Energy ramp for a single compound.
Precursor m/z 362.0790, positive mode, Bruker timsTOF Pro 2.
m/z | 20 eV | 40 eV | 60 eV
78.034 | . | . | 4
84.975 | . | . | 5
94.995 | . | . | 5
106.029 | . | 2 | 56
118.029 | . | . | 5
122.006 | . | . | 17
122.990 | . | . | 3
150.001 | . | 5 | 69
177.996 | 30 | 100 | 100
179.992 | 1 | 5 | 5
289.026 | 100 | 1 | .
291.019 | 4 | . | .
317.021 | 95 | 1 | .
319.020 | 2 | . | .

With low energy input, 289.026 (C11H8F3N2O2S+) is the prominent product ion; with high energy input, 177.996 (C8H4NO2S+) is.
{"adduct": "[M+H]+", "fragments": "317.021 C12H8F3N2O3S+; 289.026 C11H8F3N2O2S+; 177.996 C8H4NO2S+; 150.001 C7H4NOS+; 122.006 C6H4NS+", "formula": "C14H14F3N3O3S", "smiles": "CN(C)C(=O)CN(CC(F)(F)F)C(=O)c1csc(-c2ccoc2)n1"}
